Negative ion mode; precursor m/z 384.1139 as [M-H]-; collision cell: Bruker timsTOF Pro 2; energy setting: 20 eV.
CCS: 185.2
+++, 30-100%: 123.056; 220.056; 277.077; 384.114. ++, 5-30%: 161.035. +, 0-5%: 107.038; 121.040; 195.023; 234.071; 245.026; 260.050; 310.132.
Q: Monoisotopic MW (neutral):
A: 385.1209
Q: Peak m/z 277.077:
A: C12H13N4O2S-
Q: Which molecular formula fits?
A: C18H19N5O3S
Q: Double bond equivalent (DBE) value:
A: 12
Q: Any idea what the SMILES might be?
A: COc1ccc(-n2c(C)nnc2SCC(=O)NCc2ncccc2O)cc1
Q: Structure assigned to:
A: N-[(3-hydroxypyridin-2-yl)methyl]-2-{[4-(4-methoxyphenyl)-5-methyl-4H-1,2,4-triazol-3-yl]sulfanyl}acetamide
